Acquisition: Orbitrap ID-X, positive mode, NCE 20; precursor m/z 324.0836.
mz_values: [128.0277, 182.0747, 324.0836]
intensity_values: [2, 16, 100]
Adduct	[M+H]+
Neutral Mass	323.0762
Formula	C14H17N3O2S2
Fragments	182.0747 C8H12N3S+
Groups	sulfone; benzene ring; piperidine
Smiles	Cc1nsc(N2CCC(S(=O)(=O)c3ccccc3)CC2)n1
